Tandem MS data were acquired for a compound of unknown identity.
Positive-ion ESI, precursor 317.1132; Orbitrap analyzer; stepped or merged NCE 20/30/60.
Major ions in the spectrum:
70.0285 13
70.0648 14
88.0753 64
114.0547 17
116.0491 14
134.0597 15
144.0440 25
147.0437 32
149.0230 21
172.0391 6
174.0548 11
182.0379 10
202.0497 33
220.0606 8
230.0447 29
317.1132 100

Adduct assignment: [M+H]+
Determine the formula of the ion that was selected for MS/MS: C16H17N2O5+
So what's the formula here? C16H16N2O5
Rings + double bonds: 10
Structure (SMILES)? O=C(Cc1cc(-c2ccc3c(c2)OCO3)on1)N1CCOCC1
